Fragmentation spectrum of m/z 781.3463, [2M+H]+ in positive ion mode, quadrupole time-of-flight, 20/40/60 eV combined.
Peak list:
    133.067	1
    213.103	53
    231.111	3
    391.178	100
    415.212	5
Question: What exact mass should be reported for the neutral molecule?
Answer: 390.1692
Question: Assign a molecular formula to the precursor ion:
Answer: C44H45N8O6+
Question: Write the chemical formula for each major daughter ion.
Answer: 391.178 C22H23N4O3+, 213.103 C13H13N2O+
Question: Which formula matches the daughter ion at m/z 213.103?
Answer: C13H13N2O+
Question: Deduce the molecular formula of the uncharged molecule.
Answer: C22H22N4O3
Question: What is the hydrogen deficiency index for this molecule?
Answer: 14
Question: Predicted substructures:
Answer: amide, lactam, benzene ring, pyrazole
Question: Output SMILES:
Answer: CC1Oc2ccc(NC(=O)c3cc(C(C)C)n(-c4ccccc4)n3)cc2NC1=O
